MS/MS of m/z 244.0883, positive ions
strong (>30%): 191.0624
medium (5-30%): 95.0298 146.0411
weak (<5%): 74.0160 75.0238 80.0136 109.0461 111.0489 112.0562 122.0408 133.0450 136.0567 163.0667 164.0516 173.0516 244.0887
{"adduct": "[M+H]+", "candidate_formulas": "C5H12ClF2N7 (-0.2 ppm), C13H10FN3O (+1.0 ppm), C6H18N3O3PS (+1.5 ppm); 17 CHNOPSFCl formulas within 10 ppm", "formula": "C13H10FN3O", "fragments": "191.0624 C10H8FN2O+; 95.0298 C6H4F+", "smiles": "N#CCCn1nc(-c2ccc(F)cc2)ccc1=O", "instrument": "Bruker timsTOF Pro 2", "collision_energy": "stepped 20/40/60 eV", "ccs": "155.7"}
